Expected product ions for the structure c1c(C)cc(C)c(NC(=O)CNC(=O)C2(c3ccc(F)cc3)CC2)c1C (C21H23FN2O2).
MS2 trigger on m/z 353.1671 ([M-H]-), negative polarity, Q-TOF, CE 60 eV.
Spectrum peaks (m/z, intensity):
95.0309/144 = C6H4F-,
119.0308/506 = C8H4F-,
133.0451/445 = C9H6F-,
134.0976/999 = C9H12N-,
135.0251/155 = C8H4FO-,
135.0613/125 = C9H8F-,
144.0814/157 = C10H10N-,
160.0562/91 = C10H7FN-,
160.0765/33 = C10H10NO-,
160.0803/37,
173.1078/33 = C11H13N2-,
217.0528/32
Collision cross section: 189.2
